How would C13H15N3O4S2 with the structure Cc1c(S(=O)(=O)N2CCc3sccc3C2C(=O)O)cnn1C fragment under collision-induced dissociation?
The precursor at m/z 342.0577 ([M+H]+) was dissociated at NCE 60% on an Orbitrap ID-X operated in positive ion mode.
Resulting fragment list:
W, up to 5%: 52.0306,109.0105 [C6H5S+],121.0105 [C7H5S+],137.0055 [C7H5OS+],112.0629,68.0493. M, 5 to 30%: 111.0552,111.0262 [C6H7S+],97.0759 [C5H9N2+],95.0602 [C5H7N2+],188.0492 [C6H10N3O2S+],161.0381 [C5H9N2O2S+],136.0215 [C7H6NS+],123.0664. S, over 30%: 56.0493 [C3H6N+],96.0680 [C5H8N2+],159.0224 [C5H7N2O2S+],138.0372 [C7H8NS+].
